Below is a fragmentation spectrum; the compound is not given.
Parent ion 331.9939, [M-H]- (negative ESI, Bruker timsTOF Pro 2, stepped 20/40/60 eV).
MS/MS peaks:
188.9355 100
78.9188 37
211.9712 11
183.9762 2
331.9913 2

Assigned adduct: [M-H]-. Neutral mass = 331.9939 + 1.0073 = 333.0012 Da.
Allowing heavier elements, C12H13BrFNO4 fits at -0.1 ppm (RDBE 6).
Subformula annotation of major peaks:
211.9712 C8H7BrNO-, loss of C4H5FO3
188.9355 C6H3BrFO-, loss of C6H9NO3
78.9188 Br-, loss of C12H12FNO4; bromide
The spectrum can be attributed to 3-[2-(4-bromo-2-fluorophenoxy)-N-methylacetamido]propanoic acid, C12H13BrFNO4, CN(CCC(=O)O)C(=O)COc1ccc(Br)cc1F.
